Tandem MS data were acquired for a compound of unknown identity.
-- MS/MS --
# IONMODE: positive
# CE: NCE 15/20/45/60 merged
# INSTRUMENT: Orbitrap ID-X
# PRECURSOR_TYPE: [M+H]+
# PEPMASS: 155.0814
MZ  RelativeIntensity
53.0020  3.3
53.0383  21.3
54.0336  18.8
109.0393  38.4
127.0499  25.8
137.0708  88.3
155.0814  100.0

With [M+H]+ as the ion type, we get M = 155.0814 - 1.0073 = 154.0741.
No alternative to C7H10N2O2 lies within 5 ppm; its error is -0.7 ppm and RDBE is 4.
Given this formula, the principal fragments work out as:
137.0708 C7H9N2O+, loss of water (H2O)
127.0499 C5H7N2O2+, loss of ethylene (C2H4)
109.0393 C5H5N2O+, loss of C2H6O
Interpreted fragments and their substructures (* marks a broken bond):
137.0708 *C(=O)c1cc(C)n(CC)n1
127.0499 *n1nc(C(=O)O)cc1C
109.0393 *C(=O)c1cc(C)n(*)n1
The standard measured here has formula C7H10N2O2 and structure CCn1nc(C(=O)O)cc1C.
